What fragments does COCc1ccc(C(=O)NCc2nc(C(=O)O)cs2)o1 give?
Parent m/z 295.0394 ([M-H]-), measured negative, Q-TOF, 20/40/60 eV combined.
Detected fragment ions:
```text
71.9938|8
118.0304|18
123.0095|8
164.0159|22
177.9957|18
178.0505|9
210.0203|10
210.0246|14
251.0497|100
```
Collision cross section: 169.3
